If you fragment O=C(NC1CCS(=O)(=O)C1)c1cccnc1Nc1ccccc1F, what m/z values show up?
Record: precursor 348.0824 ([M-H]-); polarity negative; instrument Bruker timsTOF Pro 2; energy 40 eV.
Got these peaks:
mz,intensity
328.077,5
264.115,10
236.084,26
210.068,100
192.057,10
167.062,70
78.986,15
63.963,9
